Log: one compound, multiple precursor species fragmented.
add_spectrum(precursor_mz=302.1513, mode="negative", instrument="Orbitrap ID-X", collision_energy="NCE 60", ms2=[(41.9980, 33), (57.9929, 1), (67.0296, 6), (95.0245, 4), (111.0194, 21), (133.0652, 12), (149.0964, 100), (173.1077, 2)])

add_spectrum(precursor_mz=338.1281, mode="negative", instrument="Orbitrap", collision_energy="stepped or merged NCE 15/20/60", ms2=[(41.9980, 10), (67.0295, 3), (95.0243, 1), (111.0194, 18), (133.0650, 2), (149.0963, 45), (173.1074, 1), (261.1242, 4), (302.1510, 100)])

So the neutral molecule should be 303.1586 from 302.1513 as [M-H]-; 303.1587 from 338.1281 as [M+Cl]-.
1. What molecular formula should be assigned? C16H21N3O3
2. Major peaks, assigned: from the [M-H]- precursor, 133.0652 C9H9O-; 111.0194 C4H3N2O2-; 67.0296 C3H3N2-; 41.9980 CNO-
3. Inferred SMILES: C(=O)(Nc1nonc1C)C(C)Oc1ccc(C(C)(C)C)cc1
